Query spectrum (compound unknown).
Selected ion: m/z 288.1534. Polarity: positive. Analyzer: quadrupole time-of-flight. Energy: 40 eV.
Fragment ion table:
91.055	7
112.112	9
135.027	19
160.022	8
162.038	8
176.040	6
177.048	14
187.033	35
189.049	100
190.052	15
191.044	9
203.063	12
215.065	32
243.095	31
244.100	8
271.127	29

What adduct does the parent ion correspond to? [M+H]+. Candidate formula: C16H21N3S. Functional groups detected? primary amine; benzene ring; piperidine; thiazole. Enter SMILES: NCCC1CCN(c2ncc(-c3ccccc3)s2)CC1.
